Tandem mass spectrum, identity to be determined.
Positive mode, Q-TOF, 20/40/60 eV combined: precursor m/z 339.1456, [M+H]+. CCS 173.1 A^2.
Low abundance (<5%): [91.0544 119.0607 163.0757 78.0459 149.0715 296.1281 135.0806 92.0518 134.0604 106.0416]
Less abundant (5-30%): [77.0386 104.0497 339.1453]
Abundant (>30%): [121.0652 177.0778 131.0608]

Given [M+H]+, one obtains M = 339.1456 - 1.0073 = 338.1383 Da.
Mass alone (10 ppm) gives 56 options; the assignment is C18H18N4O3, error +1.3 ppm, RDBE 12.
Interpreting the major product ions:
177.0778 C8H9N4O+, loss of C10H10O2
163.0757 C10H11O2+, loss of C8H8N4O
121.0652 C8H9O+, loss of C10H10N4O2; methoxybenzyl
91.0544 C7H7+, loss of C11H12N4O3; benzyl/tropylium
78.0459 C6H6+, loss of C12H13N4O3
77.0386 C6H5+, loss of C12H14N4O3; phenyl
Name: (1-phenyl-1H-1,2,3,4-tetrazol-5-yl)methyl 3-(4-methoxyphenyl)propanoate; Formula: C18H18N4O3; SMILES: c1cc(OC)ccc1CCC(=O)OCc1nnnn1-c1ccccc1
